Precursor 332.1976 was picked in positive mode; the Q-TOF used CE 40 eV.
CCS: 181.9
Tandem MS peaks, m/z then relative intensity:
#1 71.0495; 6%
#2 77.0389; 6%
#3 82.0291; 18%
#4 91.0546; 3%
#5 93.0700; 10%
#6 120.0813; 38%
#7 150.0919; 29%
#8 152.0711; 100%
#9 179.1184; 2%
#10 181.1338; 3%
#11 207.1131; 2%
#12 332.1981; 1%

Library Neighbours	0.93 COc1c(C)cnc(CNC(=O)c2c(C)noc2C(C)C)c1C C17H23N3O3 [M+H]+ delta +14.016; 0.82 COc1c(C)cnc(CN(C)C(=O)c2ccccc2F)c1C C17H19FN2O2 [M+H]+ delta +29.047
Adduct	[M+H]+
Neutral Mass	331.1896
Candidate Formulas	C11H25N9OS (+0.1 ppm), C18H25N3O3 (+2.2 ppm), C16H27F2N3S (+2.9 ppm); 24 CHNOPSFCl formulas within 10 ppm
Formula	C18H25N3O3
Fragments	152.0711 C8H10NO2+, 150.0919 C9H12NO+, 120.0813 C8H10N+
Smiles	COc1c(C)cnc(CN(C)C(=O)c2c(C)noc2C(C)C)c1C
